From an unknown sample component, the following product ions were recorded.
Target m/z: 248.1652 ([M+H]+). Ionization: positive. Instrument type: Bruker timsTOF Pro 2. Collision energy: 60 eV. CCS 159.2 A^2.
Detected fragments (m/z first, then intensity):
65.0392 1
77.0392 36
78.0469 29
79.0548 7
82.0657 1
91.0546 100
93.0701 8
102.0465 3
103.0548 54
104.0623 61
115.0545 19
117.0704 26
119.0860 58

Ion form [M+H]+; neutral M computed as 248.1652 - 1.0073 = 247.1579.
Within 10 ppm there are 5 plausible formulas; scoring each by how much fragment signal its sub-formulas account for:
C8H21N7S 0.0 ppm, 11%
C12H22FNO3 -1.8 ppm, 0%
C15H21NO2 +2.8 ppm, 100%
C10H22ClN5 +6.3 ppm, 0%
C8H18FN7O +9.1 ppm, 53%
Most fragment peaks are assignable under C15H21NO2, so it is kept (+2.8 ppm, RDBE 6).
Consistent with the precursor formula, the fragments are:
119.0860 C9H11+, loss of C6H11NO2
117.0704 C9H9+, loss of C6H13NO2
115.0545 C9H7+, loss of C6H15NO2
104.0623 C8H8+, loss of C7H14NO2
103.0548 C8H7+, loss of C7H15NO2
93.0701 C7H9+, loss of C8H13NO2
91.0546 C7H7+, loss of C8H15NO2; benzyl/tropylium
78.0469 C6H6+, loss of C9H16NO2
77.0392 C6H5+, loss of C9H17NO2; phenyl
These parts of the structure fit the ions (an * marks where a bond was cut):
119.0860 *Cc1cccc(CC)c1
117.0704 *Cc1cccc(CC)c1
104.0623 *c1cccc(CC)c1
103.0548 *c1cccc(CC)c1
Pretty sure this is c1(CC)cccc(CN2CCC(C(=O)O)CC2)c1 - formula checks out as C15H21NO2.
